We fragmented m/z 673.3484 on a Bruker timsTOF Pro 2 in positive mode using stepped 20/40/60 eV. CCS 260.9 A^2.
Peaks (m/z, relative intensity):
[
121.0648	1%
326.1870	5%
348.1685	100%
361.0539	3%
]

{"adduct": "[2M+Na]+", "formula": "C19H23N3O2", "fragments": "348.1685 C19H23N3NaO2+", "smiles": "COc1ccc(C2CCCCCN2C(=O)c2ccnc(C)n2)cc1"}
